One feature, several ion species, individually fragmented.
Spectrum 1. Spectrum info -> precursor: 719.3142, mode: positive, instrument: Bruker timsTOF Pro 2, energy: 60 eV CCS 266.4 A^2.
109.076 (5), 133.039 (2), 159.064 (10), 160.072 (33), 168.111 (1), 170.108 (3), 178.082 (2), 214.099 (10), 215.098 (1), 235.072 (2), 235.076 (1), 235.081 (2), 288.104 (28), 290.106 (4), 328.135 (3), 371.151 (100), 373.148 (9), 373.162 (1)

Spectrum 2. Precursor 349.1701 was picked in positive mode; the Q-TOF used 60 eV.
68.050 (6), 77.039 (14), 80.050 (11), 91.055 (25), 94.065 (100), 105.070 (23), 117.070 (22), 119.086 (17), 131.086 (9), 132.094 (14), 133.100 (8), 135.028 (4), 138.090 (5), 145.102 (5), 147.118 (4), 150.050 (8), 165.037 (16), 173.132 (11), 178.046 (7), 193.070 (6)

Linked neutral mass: 348.1625 from 719.3142 as [2M+Na]+, 348.1628 from 349.1701 as [M+H]+
{"formula": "C17H24N4O2S", "fragments": "from the [2M+Na]+ precursor, 371.151 C17H24N4NaO2S+, 159.064 C6H8N4Na+", "name": "5-[1-(5-tert-butyl-2-methylbenzenesulfonyl)ethyl]-1-cyclopropyl-1H-1,2,3,4-tetrazole", "smiles": "Cc1ccc(C(C)(C)C)cc1S(=O)(=O)C(C)c1nnnn1C1CC1"}
